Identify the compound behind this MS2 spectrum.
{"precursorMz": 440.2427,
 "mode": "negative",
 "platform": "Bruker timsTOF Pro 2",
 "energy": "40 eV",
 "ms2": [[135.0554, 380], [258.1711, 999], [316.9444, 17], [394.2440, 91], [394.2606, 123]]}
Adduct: [M+HCOO]-
Formula: C21H29N7O
Smiles: c12cc(N3CC4CN(C)CC4C3)nnc1CCN(C(=O)NCC1(CC#N)CC1)C2
